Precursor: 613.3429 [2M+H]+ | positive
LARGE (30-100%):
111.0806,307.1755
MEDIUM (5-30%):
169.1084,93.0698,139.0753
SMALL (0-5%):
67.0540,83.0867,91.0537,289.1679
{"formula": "C15H22N4O3", "fragments": "307.1755 C15H23N4O3+; 169.1084 C7H13N4O+; 139.0753 C8H11O2+; 111.0806 C7H11O+; 93.0698 C7H9+; 83.0867 C6H11+; 67.0540 C5H7+", "smiles": "CC1(C(=O)N2CCCC(c3nc(=O)[nH][nH]3)C2)CC2CCC1O2", "instrument": "Bruker timsTOF Pro 2", "collision_energy": "60 eV", "ccs": "236.3"}
